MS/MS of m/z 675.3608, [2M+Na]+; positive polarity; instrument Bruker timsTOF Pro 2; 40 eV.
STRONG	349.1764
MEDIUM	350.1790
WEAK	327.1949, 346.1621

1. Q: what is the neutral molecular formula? C17H22N6O
